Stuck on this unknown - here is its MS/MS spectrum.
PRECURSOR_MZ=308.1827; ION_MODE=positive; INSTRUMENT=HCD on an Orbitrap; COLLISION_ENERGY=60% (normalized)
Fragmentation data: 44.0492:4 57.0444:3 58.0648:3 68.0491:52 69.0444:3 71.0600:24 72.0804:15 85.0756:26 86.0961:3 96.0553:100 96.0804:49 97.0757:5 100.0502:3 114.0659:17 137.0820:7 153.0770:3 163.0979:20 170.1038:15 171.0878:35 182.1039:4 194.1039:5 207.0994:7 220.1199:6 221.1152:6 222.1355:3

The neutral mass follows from [M+H]+ as 308.1827 - 1.0073 = 307.1754 Da.
Even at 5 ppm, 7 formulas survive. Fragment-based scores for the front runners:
C13H29N3OS2 +0.7 ppm, 56%
C13H21N7O2 -0.8 ppm, 100%
C10H22FN7O3 -4.5 ppm, 89%
The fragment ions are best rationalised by C13H21N7O2 (delta -0.8 ppm, RDBE 7).
Proposed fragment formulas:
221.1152 C9H13N6O+, loss of C4H9NO
220.1199 C10H14N5O+, loss of C3H8N2O
207.0994 C8H11N6O+, loss of C5H11NO
170.1038 C6H12N5O+, loss of C7H10N2O
137.0820 C6H9N4+, loss of C7H13N3O2
96.0804 C6H10N+, loss of C7H12N6O2
96.0553 C4H6N3+, loss of C9H16N4O2
72.0804 C4H10N+, loss of C9H12N6O2
68.0491 C4H6N+, loss of C9H16N6O2
Candidate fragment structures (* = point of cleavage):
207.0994 *CN(C#N)c1nc(OC)nc(N(C)C)n1
170.1038 *N(*)c1nc(OC)nc(N(C)C)n1
72.0804 *N(CC)CC
Identification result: 2-{cyano[4-(dimethylamino)-6-methoxy-1,3,5-triazin-2-yl]amino}-N,N-diethylacetamide (C13H21N7O2) with SMILES CCN(CC)C(=O)CN(C#N)c1nc(OC)nc(N(C)C)n1.
